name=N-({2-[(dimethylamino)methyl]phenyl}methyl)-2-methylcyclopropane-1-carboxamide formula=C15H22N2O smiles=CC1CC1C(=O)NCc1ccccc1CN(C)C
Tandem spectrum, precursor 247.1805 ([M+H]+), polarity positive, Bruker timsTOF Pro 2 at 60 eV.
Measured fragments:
65.0394 2 C5H5+
77.0391 94 C6H5+
79.0545 36 C6H7+
83.0495 32 C5H7O+
91.0547 91 C7H7+
93.0704 99 C7H9+
103.0550 23 C8H7+
105.0709 70 C8H9+
117.0579 14 C8H7N+
118.0664 18 C8H8N+
120.0815 100 C8H10N+
CCS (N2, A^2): 158.0
